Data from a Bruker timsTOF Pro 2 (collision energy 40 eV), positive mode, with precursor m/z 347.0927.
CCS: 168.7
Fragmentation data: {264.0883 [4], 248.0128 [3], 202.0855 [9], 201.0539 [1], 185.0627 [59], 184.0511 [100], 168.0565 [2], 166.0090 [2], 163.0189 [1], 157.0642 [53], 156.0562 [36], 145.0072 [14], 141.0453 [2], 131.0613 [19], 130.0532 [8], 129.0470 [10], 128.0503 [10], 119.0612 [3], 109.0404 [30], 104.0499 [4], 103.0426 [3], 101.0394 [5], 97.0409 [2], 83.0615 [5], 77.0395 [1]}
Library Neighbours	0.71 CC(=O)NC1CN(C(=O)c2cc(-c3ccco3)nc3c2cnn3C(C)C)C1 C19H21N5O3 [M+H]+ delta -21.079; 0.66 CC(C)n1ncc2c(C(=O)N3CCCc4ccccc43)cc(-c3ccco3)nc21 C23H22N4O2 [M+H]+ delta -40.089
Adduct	[M+H]+
Neutral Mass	346.0848
Formula	C14H14N6O3S
Fragments	184.0511 C10H6N3O+, 156.0562 C9H6N3+, 145.0072 C4H5N2O2S+, 128.0503 C9H6N+, 83.0615 C4H7N2+
Smiles	Cn1cc(S(=O)(=O)Nc2ccccc2-n2ccc(C(N)=O)n2)cn1
